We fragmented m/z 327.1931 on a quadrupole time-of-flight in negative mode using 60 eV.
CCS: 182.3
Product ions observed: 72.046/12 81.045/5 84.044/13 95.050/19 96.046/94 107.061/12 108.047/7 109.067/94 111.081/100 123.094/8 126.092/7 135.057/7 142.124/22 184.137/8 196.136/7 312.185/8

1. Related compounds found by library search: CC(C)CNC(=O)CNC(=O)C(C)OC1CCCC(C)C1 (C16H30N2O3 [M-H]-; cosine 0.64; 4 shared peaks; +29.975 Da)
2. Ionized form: [M+HCOO]-
3. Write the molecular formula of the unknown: C15H26N2O3
4. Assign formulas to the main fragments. 142.124 C8H16NO-; 111.081 C7H11O-; 109.067 C7H9O-; 96.046 C5H6NO-; 95.050 C6H7O-
5. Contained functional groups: amide, lactam, alcohol
6. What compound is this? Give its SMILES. CC1(C)CCCC1(O)CNC(=O)CC1CCCC(=O)N1
